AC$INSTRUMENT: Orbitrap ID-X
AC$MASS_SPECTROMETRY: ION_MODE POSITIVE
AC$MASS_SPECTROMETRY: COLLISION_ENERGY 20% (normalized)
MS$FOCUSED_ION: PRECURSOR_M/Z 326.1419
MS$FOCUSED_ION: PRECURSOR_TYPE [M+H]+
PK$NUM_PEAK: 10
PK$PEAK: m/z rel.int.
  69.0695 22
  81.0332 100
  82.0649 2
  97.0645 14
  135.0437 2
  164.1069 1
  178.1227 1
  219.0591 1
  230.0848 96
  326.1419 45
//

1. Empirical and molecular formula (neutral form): C16H23NO4S
2. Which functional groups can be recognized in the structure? amide; piperidine; furan
3. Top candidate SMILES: o1cccc1CS(=O)(=O)C1CCN(C(=O)C2CCCC2)CC1
